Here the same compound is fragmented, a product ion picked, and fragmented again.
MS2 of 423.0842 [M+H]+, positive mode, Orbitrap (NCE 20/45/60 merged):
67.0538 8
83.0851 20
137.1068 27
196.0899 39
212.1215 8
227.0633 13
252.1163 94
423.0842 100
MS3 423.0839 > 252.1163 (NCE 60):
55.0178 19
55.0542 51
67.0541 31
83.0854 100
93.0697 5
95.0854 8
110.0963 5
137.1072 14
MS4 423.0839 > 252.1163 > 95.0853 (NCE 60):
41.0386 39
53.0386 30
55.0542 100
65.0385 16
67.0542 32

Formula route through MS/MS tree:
C18H24BrN4OS+ -(C6H6BrN)-> C12H18N3OS+
Q: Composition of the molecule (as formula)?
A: C18H23BrN4OS
Q: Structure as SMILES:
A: CCn1c(SCC(=O)Nc2ccc(Br)cc2)nnc1C1CCCCC1
